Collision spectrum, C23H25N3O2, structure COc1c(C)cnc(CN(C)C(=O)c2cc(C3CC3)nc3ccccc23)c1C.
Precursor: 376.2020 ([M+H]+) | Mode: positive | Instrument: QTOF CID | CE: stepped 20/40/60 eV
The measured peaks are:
mz,intensity,formula
77.039,43,C6H5+
91.054,25,C7H7+
93.070,58,
120.081,177,C8H10N+
128.050,43,C9H6N+
142.066,20,C10H8N+
148.076,24,C9H10NO+
150.092,170,C9H12NO+
167.073,361,C12H9N+
168.081,531,C12H10N+
170.097,163,C12H12N+
179.118,67,C10H15N2O+
196.077,183,C13H10NO+
197.095,73,
198.115,39,C13H14N2+
207.113,30,C11H15N2O2+
376.203,999,C23H26N3O2+
Collision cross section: 199.4
